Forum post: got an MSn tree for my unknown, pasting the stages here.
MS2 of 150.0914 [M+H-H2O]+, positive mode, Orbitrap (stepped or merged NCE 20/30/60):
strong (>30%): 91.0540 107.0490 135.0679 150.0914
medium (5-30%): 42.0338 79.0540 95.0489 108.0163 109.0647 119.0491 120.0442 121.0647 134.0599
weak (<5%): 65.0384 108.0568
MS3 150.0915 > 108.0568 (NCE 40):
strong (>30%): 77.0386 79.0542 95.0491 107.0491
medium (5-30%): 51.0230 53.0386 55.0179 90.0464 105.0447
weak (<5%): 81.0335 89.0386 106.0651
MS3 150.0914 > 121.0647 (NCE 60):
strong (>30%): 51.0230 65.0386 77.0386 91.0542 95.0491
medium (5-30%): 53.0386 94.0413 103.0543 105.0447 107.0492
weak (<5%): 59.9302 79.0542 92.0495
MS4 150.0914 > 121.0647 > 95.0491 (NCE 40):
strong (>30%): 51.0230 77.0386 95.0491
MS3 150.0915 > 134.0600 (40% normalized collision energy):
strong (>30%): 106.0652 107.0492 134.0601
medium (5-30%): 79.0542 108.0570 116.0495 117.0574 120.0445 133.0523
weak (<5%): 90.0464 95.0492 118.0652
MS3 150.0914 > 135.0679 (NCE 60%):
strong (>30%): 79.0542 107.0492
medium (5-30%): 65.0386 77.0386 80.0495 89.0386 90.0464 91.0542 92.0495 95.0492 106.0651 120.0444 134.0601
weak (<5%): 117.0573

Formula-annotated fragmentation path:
C9H12NO+ -(C2H4N)-> C7H8O+
C9H12NO+ -(CH3N)-> C8H9O+ -(C2H2)-> C6H7O+
C9H12NO+ -(CH4)-> C8H8NO+
C9H12NO+ -(CH3)-> C8H9NO+
Based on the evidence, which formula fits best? C9H13NO2
What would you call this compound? (-)-Synephrine
Q: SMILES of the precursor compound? CNCC(O)c1ccc(O)cc1
What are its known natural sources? Citrus reticulata, Citrus deliciosa and 7 more
